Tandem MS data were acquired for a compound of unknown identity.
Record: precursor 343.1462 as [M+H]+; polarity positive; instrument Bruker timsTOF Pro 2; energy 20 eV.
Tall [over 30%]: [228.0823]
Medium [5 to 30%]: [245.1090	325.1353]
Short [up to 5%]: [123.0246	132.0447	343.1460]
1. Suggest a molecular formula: C19H19FN2O3
2. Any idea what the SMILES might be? O=C(Nc1cccc(CNC(=O)C2(O)CCC2)c1)c1cccc(F)c1
